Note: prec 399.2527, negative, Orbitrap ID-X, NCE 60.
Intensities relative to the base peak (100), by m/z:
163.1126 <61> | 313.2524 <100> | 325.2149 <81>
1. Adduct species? [M-H]-
2. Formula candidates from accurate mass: C19H37N4O3P (-0.9 ppm), C25H36O4 (-3.5 ppm), C17H38ClFN4O3 (-4.2 ppm), C18H36ClF3N4 (+4.8 ppm); 21 CHNOPSFCl formulas within 5 ppm
3. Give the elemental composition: C25H36O4
4. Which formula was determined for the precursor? C25H35O4-
5. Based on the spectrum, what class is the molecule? Steroid acids
6. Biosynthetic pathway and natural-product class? Terpenoids; Triterpenoids
7. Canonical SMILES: CC(C(=O)O)C1CCC2(C)C3C(=O)C=C4C(CCC(=O)C4(C)C)C3(C)CCC12C
8. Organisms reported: Momordica charantia
